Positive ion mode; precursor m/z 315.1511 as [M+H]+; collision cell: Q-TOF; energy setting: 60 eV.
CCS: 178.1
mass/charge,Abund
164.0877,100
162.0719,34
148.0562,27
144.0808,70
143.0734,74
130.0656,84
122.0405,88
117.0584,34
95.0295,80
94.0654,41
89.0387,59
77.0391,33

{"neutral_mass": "314.1431", "precursor_ion": "C18H20FN2O2+", "fragments": "164.0877 C10H11FN+; 143.0734 C10H9N+; 130.0656 C9H8N+; 122.0405 C7H5FN+; 95.0295 C6H4F+", "diagnostic_ions": "77.0391 = phenyl", "formula": "C18H19FN2O2", "rdbe": "10", "groups": "lactam; alcohol; aniline nitrogen; benzene ring; aryl fluoride", "smiles": "O=C1C(Nc2cccc(CO)c2)CCCN1c1cccc(F)c1", "name": "1-(3-fluorophenyl)-3-{[3-(hydroxymethyl)phenyl]amino}piperidin-2-one"}
